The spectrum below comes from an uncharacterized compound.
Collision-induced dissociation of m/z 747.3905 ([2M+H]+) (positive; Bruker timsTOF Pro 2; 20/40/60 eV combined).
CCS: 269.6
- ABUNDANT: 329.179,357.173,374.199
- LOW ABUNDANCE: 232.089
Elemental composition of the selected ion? C38H49F2N10O4+
Formula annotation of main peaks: 374.199 C19H25FN5O2+; 357.173 C19H22FN4O2+
Empirical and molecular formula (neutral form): C19H24FN5O2
double_bond_equivalents: 10
SMILES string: CCCc1nc(C(=O)NC2(C(N)=O)CCCCC2)nn1-c1ccccc1F
Proposed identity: N-(1-carbamoylcyclohexyl)-1-(2-fluorophenyl)-5-propyl-1H-1,2,4-triazole-3-carboxamide
